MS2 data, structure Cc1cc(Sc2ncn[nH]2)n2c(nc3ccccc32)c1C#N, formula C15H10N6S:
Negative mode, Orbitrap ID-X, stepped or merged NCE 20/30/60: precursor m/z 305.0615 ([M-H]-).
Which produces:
57.9751 6.3
65.0139 7.2
180.0559 10.0
181.0511 13.4
194.0714 6.3
204.0557 2.0
219.0667 4.5
246.0775 100.0
273.0885 4.2
305.0604 18.6
